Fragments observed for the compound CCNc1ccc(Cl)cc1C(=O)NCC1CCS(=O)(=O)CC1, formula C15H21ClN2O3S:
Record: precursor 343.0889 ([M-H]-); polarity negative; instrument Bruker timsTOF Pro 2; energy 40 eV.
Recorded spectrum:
mz_values: [63.961, 126.008, 126.013, 152.029, 154.041, 179.037, 180.130, 197.049]
intensity_values: [31, 29, 100, 26, 52, 76, 3, 67]
assignment: ["O2S-", null, "C6H5ClN-", null, null, "C9H8ClN2-", null, "C9H10ClN2O-"]
CCS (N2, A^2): 203.3
